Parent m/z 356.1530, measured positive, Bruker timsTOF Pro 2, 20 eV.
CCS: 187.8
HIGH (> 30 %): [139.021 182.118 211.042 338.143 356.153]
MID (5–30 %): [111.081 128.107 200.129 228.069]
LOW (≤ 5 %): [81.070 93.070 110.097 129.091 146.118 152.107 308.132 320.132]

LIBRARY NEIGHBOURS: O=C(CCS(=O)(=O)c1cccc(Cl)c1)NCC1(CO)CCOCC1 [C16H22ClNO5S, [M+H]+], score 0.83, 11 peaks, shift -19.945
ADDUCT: [M+H]+
NEUTRAL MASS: 355.1453
FORMULA: C17H25NO5S
PRECURSOR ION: C17H26NO5S+
FRAGMENTS: 338.143 C17H24NO4S+; 211.042 C10H11O3S+; 182.118 C10H16NO2+; 139.021 C7H7OS+; 128.107 C7H14NO+
NEUTRAL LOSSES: H2O (water) to 338.143
SMILES: Cc1ccc(S(=O)(=O)CCC(=O)NCC2(CO)CCOCC2)cc1
